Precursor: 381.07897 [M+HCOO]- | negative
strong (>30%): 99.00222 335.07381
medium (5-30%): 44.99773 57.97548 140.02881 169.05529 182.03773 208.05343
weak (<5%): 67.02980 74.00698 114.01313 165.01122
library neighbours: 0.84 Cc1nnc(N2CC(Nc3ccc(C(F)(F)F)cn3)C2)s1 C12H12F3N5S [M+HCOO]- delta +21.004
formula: C15H17ClN4OS
fragments: 335.07381 C15H16ClN4OS-, 182.03773 C9H9ClNO-, 169.05529 C6H9N4S-, 140.02881 C5H6N3S-, 99.00222 C3H3N2S-
neutral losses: CH2O2 (formic acid from the adduct) to 335.07381
groups: amide, benzene ring, aryl chloride
smiles: Cc1nnc(N2CC(NC(=O)CCc3cccc(Cl)c3)C2)s1
instrument: Orbitrap ID-X, MSn scans merged into one pseudo-MS2
collision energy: stepped or merged NCE 15/20/40/60
